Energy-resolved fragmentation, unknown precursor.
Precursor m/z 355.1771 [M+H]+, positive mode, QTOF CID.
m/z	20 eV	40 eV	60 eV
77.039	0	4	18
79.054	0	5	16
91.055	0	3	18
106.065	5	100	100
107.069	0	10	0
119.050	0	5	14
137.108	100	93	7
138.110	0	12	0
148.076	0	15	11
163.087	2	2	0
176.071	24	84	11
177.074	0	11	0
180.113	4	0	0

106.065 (C7H8N+) becomes the base peak at high energy, while 137.108 (C8H13N2+) holds that role at low energy.
fragments: 176.071 C10H10NO2+; 148.076 C9H10NO+; 137.108 C8H13N2+; 119.050 C8H7O+; 106.065 C7H8N+; 91.055 C7H7+; 79.054 C6H7+; 77.039 C6H5+
formula: C19H22N4O3
smiles: Cc1ccc(CN(C)C(=O)NC(C)c2ccc3c(c2)NC(=O)CO3)nc1
